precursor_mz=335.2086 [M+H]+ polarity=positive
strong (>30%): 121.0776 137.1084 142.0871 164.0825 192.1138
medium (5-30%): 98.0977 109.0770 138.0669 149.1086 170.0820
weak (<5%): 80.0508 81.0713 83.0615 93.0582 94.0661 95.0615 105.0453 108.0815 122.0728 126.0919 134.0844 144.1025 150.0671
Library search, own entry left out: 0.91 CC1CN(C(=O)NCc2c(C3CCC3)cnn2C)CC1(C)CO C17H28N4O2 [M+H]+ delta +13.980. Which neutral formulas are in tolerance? C14H27FN4O4 (-0.9 ppm), C17H26N4O3 (+2.5 ppm), C12H27ClN8O (+5.1 ppm), C10H23FN10O2 (+7.1 ppm), C22H26N2O (-9.5 ppm); 20 CHNOPSFCl formulas within 10 ppm. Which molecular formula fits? C17H26N4O3. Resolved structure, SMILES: CC1CC(C(=O)O)CN(C(=O)NCc2c(C3CCC3)cnn2C)C1. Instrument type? Bruker timsTOF Pro 2. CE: 40 eV. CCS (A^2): 182.1.
